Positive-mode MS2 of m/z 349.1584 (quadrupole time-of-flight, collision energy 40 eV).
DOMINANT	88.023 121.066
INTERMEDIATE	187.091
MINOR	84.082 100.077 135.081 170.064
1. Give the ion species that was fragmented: [M+H]+
2. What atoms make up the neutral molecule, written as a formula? C18H24N2O3S
3. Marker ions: 121.066 = methoxybenzyl
4. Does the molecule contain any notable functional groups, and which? amide, methoxy, thioether, benzene ring
5. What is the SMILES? COc1ccc(CCC(=O)N2CSCC2C(=O)NCC2CC2)cc1
